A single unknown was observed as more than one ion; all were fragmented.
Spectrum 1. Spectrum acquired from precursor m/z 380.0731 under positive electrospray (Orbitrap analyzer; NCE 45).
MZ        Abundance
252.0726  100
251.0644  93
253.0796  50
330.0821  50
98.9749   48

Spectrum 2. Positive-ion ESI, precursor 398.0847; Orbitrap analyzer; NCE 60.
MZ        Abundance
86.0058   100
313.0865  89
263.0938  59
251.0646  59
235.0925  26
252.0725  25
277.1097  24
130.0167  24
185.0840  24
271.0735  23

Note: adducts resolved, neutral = 397.0764 from 380.0731 as [M+H-H2O]+; 397.0774 from 398.0847 as [M+H]+.
{"formula": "C19H16ClN5OS", "fragments": "from the [M+H-H2O]+ precursor, 330.0821 C18H12N5S+; 253.0796 C15H13N2S+; 252.0726 C15H12N2S+; 251.0644 C15H11N2S+", "smiles": "CC(O)(C#Cc1ccc2c(c1)N(c1nc(N)ncc1Cl)CC2)c1nccs1"}
